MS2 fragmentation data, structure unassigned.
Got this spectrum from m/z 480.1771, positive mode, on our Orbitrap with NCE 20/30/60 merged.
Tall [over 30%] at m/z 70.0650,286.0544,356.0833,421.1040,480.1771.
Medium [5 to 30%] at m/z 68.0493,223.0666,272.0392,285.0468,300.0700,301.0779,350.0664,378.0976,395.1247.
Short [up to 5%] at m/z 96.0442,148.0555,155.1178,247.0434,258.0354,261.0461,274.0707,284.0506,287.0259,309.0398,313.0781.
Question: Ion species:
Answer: [M+H]+
Question: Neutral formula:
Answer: C23H25ClF3N5O
Question: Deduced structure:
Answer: CC(C)NC(=O)N1CCC(N=C2Nc3cc(F)ccc3N(CC(F)F)c3ccc(Cl)cc32)C1
Question: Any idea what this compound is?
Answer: NVS-PAK1-1
